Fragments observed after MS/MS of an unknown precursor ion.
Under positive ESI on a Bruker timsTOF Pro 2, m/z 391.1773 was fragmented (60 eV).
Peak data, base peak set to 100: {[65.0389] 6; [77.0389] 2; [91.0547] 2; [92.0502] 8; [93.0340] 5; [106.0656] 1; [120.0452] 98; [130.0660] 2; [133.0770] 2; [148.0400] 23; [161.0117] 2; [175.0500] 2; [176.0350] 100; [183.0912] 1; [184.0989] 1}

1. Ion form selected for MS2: [M+H]+
2. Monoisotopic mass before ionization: 390.1692
3. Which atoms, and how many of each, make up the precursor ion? C22H23N4O3+
4. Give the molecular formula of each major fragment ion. 176.0350 C9H6NO3+, 148.0400 C8H6NO2+, 120.0452 C7H6NO+, 92.0502 C6H6N+
5. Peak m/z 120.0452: C7H6NO+
6. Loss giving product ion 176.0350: C13H17N3
7. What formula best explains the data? C22H22N4O3
8. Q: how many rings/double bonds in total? 14
9. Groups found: amide, benzene ring, pyrazole
10. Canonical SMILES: Cc1ccc(-n2nc(C(C)C)cc2NC(=O)c2cccc3c2oc(=O)n3C)cc1
